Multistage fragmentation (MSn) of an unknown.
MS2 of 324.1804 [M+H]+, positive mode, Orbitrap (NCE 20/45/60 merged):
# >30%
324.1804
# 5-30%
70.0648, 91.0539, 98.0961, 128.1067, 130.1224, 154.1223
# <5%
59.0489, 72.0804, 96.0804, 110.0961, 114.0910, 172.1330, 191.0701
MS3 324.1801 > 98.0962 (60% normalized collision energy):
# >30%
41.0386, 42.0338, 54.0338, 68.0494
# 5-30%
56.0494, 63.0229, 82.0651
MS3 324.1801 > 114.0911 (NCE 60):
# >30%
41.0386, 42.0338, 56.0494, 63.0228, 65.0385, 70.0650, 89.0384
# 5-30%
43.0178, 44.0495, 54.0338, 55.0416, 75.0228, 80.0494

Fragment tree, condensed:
C17H26NO5+ -(C11H14O5)-> C6H12N+
C17H26NO5+ -(C11H14O4)-> C6H12NO+
1. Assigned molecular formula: C17H25NO5
2. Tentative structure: COC(=O)c1ccc(OCC(O)CN2CC(C)OC(C)C2)cc1
